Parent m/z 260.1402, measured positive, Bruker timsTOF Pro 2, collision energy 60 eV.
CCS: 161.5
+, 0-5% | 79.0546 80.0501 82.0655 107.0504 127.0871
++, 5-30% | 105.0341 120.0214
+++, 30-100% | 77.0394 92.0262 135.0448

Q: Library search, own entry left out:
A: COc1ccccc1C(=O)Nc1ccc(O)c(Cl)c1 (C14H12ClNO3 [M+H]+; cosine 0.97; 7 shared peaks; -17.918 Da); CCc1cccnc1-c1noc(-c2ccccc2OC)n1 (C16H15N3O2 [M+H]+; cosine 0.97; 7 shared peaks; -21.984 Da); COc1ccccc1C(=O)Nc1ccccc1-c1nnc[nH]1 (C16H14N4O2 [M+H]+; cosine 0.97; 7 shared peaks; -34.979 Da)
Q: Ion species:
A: [M+H]+
Q: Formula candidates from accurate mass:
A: C14H17N3O2 (+3.3 ppm), C13H22ClNO2 (-3.8 ppm), C8H19F2N3O4 (-5.6 ppm), C11H21ClF3N (+5.6 ppm), C7H14FN9O (+9.2 ppm); 13 CHNOPSFCl formulas within 10 ppm
Q: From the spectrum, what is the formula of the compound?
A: C14H17N3O2
Q: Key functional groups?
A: methoxy, secondary amine, benzene ring, piperidine
Q: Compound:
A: 4-[5-(2-methoxyphenyl)-1,2,4-oxadiazol-3-yl]piperidine
Q: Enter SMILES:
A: COc1ccccc1-c1nc(C2CCNCC2)no1
